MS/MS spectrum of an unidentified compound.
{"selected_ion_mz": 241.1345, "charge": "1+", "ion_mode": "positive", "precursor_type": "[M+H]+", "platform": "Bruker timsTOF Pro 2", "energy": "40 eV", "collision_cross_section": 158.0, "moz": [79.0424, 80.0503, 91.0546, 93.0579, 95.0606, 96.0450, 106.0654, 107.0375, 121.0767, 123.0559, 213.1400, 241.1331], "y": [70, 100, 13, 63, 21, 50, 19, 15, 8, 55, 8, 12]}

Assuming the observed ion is [M+H]+, M is 241.1345 - 1.0073 = 240.1272 Da.
How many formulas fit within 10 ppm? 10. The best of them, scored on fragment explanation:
C12H17FN2O2 -0.8 ppm, 100%
C7H18ClFN6 +2.8 ppm, 48%
C15H16N2O +4.0 ppm, 100%
Fragment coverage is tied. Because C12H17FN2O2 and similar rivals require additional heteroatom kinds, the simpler C15H16N2O is chosen (+4.0 ppm; RDBE 9).
Key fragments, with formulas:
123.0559 C6H7N2O+, loss of C9H10
121.0767 C7H9N2+, loss of C8H8O
107.0375 C6H5NO+, loss of C9H12N
95.0606 C5H7N2+, loss of C10H10O
91.0546 C7H7+, loss of C8H10N2O; benzyl/tropylium
80.0503 C5H6N+, loss of C10H11NO
79.0424 C5H5N+, loss of C10H12NO
Fragmentation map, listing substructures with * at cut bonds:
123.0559 *NC(=O)c1ccncc1
107.0375 *C(=O)c1ccncc1
91.0546 *Cc1ccccc1
80.0503 *c1ccncc1
The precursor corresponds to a C15H16N2O species with structure O=C(NCCCc1ccccc1)c1ccncc1.
